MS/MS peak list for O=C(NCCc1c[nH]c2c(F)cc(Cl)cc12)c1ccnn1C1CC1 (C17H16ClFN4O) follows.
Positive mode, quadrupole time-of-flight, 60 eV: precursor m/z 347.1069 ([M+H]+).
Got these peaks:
strong (>30%): 95.0247 [C4H3N2O+] 133.0457 [C9H6F+] 160.0566 [C10H7FN+] 161.0643 [C10H8FN+] 195.0253
medium (5-30%): 135.0509 140.0500 [C10H6N+] 141.0579 172.0565 182.0173 [C9H6ClFN+] 185.0642 186.0717 194.0176 [C10H6ClFN+] 200.0874 220.0329
CCS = 174.0
